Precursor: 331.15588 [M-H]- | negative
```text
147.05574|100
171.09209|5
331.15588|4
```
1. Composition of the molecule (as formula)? C20H20N4O
2. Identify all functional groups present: benzene ring, piperidine, imidazole
3. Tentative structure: [nH]1c(C2CCN(c3nc4cc(C)ccc4o3)CC2)nc2ccccc12
4. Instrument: Orbitrap ID-X
5. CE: NCE 45%
